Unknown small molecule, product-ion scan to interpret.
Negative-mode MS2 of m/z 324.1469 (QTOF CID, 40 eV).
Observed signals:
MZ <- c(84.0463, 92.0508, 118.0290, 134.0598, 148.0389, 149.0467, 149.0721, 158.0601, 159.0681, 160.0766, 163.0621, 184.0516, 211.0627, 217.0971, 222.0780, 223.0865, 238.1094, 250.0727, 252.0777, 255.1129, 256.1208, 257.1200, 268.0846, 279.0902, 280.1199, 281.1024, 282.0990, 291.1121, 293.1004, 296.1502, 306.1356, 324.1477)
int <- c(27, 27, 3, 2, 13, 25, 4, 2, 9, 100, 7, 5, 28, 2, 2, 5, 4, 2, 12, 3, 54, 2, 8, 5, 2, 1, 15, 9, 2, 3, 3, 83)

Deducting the [M-H]- adduct from the precursor gives 324.1469 + 1.0073 = 325.1542 Da.
Considering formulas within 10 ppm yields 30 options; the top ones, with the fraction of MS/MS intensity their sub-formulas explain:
C17H19N5O2 +0.9 ppm, 99%
C15H24N3O3P -4.2 ppm, 93%
C16H24ClN3O2 -4.7 ppm, 93%
C16H23NO6 +5.0 ppm, 94%
m/z 149.0721: C8H9N2O- (C17H19N5O2); unassigned (C16H23NO6).
Note: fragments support C17H19N5O2 best. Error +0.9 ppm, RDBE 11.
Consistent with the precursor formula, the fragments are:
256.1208 C13H14N5O-, loss of C4H4O
211.0627 C11H7N4O-, loss of C6H11NO
160.0766 C10H10NO-, loss of C7H8N4O
92.0508 C6H6N-, loss of C11H12N4O2
84.0463 C4H6NO-, loss of C13H12N4O
Putative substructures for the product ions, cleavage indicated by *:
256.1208 *Nc1cccc(C(=O)Nc2cncnc2N(C)C)c1
211.0627 *Nc1cccc(C(=O)Nc2cncnc2*)c1
160.0766 *c1cccc(NC(=O)C2CC2)c1
92.0508 *Nc1cccc(*)c1
The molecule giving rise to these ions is CN(C)c1ncncc1NC(=O)c1cccc(NC(=O)C2CC2)c1 (C17H19N5O2).
